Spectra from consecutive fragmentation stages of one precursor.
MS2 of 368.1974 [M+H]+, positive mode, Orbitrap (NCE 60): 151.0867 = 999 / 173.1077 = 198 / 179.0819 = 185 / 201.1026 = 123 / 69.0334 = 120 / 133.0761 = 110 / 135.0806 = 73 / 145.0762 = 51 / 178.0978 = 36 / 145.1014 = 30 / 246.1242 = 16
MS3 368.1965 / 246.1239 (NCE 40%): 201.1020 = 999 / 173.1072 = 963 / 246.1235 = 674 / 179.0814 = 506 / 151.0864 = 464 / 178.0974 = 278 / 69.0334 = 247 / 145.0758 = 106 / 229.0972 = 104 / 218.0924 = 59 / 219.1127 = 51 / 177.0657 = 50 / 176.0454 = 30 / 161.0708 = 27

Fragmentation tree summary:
C21H26N3O3+, minus C8H10O gives C13H16N3O2+
{"formula": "C21H25N3O3", "smiles": "Cc1ccc(OCCCC(=O)N2CCCc3ccc(C(N)=O)nc32)cc1C"}
